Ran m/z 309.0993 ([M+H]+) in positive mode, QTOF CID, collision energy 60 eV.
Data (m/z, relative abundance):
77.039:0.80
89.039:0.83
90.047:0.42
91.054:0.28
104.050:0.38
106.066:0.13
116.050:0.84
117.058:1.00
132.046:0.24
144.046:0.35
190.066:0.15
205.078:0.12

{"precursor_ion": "C16H13N4O3+", "fragments": "104.050 C7H6N+; 89.039 C7H5+; 77.039 C6H5+", "formula": "C16H12N4O3", "rdbe": "13", "smiles": "O=C(O)c1cccc(NC(=O)c2cn(-c3ccccc3)nn2)c1", "name": "3-(1-phenyl-1H-1,2,3-triazole-4-amido)benzoic acid"}
